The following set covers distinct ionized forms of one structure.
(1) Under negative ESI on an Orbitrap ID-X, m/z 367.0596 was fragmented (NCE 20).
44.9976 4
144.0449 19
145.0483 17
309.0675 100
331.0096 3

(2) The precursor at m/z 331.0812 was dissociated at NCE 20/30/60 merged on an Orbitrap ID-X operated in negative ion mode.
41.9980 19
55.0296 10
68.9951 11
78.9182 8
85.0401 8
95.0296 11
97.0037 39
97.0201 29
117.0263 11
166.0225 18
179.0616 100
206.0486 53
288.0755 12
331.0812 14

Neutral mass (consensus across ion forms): 332.0902 from 367.0596 as [M+Cl]-; 332.0885 from 331.0812 as [M-H]-
Empirical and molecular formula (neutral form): C13H12F4N4O2. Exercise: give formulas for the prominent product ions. from the [M+Cl]- precursor, 144.0449 C9H6NO-. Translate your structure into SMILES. Cn1c(C(F)(F)F)nn(CC(=O)NCc2ccc(F)cc2)c1=O.
